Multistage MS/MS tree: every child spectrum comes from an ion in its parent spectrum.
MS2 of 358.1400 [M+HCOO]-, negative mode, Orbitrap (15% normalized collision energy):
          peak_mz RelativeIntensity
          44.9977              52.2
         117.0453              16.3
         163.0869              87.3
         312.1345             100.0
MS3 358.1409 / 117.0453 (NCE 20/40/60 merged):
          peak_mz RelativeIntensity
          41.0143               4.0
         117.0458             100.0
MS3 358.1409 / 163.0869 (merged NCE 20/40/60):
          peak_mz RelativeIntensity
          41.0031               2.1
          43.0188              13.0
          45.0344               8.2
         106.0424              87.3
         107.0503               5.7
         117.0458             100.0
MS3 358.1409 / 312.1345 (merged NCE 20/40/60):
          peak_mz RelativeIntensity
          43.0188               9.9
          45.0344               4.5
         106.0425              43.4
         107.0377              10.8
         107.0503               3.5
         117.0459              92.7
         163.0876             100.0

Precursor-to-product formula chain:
C18H20N3O5-, minus C11H15NO5 gives C7H5N2-
C18H20N3O5-, minus C9H9NO4 gives C9H11N2O-
C18H20N3O5-, minus CH2O2 gives C17H18N3O3-
Based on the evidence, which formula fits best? C17H19N3O3. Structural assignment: c1cc(OC)ccc1NC(=O)NN=Cc1ccccc1OCC.
